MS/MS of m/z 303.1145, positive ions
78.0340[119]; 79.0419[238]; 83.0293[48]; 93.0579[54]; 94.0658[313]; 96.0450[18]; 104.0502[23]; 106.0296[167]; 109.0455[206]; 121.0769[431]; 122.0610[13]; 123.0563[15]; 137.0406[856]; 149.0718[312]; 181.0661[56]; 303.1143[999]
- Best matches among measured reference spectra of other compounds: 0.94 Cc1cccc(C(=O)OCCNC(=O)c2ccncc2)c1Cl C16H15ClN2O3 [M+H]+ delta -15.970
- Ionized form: [M+H]+
- Mass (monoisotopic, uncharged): 302.1067
- Anyone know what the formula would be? C16H15FN2O3
- Looking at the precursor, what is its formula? C16H16FN2O3+
- Exercise: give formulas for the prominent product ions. 181.0661 C10H10FO2+, 137.0406 C8H6FO+, 109.0455 C7H6F+, 79.0419 C5H5N+, 78.0340 C5H4N+
- What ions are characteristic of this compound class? 109.0455 = fluorobenzyl
- Detected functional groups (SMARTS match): ester; amide; benzene ring; pyridine; aryl fluoride
- Molecular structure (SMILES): c1ccc(C)c(F)c1C(=O)OCCNC(=O)c1ccncc1
- What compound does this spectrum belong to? 2-[(pyridin-4-yl)formamido]ethyl 2-fluoro-3-methylbenzoate
- Instrument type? Bruker timsTOF Pro 2
- Collision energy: 20/40/60 eV combined
- CCS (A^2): 175.6
